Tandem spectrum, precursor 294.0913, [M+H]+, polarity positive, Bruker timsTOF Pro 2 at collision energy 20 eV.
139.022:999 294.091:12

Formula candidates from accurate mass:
C9H18ClF2NO5 (-0.5 ppm), C13H15N3O3S (+2.1 ppm), C9H19F3NO2PS (+4.8 ppm), C10H14ClF2N5O (-5.0 ppm), C6H15F3N5O3P (-8.3 ppm); 42 CHNOPSFCl formulas within 10 ppm
Proposed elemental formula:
C13H15N3O3S
Q: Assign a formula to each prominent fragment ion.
139.022 C7H7OS+
Tentative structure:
Cc1scc(C(=O)N2CCOCC2c2ncon2)c1C
